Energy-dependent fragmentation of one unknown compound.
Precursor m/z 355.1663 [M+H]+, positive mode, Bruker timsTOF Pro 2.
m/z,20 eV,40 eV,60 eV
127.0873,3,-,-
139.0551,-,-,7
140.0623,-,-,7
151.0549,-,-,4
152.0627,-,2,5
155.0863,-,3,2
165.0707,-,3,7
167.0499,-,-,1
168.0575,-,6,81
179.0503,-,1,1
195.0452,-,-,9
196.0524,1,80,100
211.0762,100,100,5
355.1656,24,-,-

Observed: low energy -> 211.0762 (C14H11O2+) base peak; high energy -> 196.0524 (C13H8O2+) base peak.
1. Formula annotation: C20H22N2O4
2. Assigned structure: COc1ccccc1-c1ccccc1C(=O)N1CC(O)C(CC(N)=O)C1
